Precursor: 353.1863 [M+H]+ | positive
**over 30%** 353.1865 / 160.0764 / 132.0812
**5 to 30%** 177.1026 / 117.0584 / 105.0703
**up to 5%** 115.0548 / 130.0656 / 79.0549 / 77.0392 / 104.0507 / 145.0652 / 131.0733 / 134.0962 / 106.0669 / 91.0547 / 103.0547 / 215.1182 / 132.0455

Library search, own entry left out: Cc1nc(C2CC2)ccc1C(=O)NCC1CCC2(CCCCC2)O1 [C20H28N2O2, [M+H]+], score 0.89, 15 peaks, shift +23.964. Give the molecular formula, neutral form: C21H24N2O3. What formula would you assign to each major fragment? 177.1026 C10H13N2O+; 160.0764 C10H10NO+; 132.0812 C9H10N+; 117.0584 C8H7N+; 105.0703 C8H9+. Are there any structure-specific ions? 77.0392 = phenyl. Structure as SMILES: N(C(=O)c1ccc(C2CC2)nc1C)C1(COC)COc2ccccc2C1. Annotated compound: 6-cyclopropyl-N-[3-(methoxymethyl)-3,4-dihydro-2H-1-benzopyran-3-yl]-2-methylpyridine-3-carboxamide. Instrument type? Bruker timsTOF Pro 2. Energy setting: stepped 20/40/60 eV. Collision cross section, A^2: 189.9.
